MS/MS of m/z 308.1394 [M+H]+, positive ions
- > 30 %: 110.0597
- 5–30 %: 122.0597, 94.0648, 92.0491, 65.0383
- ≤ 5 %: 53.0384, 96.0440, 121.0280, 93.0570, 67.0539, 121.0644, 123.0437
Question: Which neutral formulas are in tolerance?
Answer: C18H17N3O2 (+0.2 ppm), C8H15F2N9O2 (+1.5 ppm), C15H18FN3O3 (-3.6 ppm); 16 CHNOPSFCl formulas within 5 ppm
Question: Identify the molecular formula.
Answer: C18H17N3O2
Question: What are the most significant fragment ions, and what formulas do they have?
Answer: 122.0597 C7H8NO+; 110.0597 C6H8NO+; 94.0648 C6H8N+; 92.0491 C6H6N+
Question: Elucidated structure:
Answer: c12ccccc1c(C(=O)N(C)Cc1cccnc1OC)ncc2
Question: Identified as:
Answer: N-[(2-METHOXYPYRIDIN-3-YL)METHYL]-N-METHYLISOQUINOLINE-1-CARBOXAMIDE
Question: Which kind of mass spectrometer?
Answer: Orbitrap ID-X
Question: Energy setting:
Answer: NCE 60%
